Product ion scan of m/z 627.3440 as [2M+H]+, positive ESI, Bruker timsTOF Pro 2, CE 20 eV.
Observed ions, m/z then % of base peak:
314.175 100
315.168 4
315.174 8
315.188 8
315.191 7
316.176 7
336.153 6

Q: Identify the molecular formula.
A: C19H23NO3
